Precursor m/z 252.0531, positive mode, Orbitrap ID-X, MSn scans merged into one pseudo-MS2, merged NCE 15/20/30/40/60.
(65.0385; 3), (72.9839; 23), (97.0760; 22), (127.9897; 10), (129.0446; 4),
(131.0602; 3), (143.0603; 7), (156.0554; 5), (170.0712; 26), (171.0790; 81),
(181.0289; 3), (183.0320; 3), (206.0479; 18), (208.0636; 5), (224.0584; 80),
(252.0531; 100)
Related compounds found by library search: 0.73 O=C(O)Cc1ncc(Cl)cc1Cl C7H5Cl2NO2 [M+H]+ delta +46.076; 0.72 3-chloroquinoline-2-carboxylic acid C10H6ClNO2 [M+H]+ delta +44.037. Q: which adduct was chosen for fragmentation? [M+H]+. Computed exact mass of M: 251.0462. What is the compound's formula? C11H10ClN3O2. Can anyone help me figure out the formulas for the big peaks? 224.0584 C10H11ClN3O+; 208.0636 C10H11ClN3+; 206.0479 C10H9ClN3+; 171.0790 C10H9N3+; 170.0712 C10H8N3+; 156.0554 C9H6N3+; 127.9897 C5H3ClNO+; 97.0760 C5H9N2+. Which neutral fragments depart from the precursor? CO (carbon monoxide) to 224.0584, CO2 (carbon dioxide) to 208.0636, CH2O2 (formic acid (or H2O + CO)) to 206.0479. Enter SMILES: Cc1cc(C)n(-c2ccc(Cl)c(C(=O)O)n2)n1.
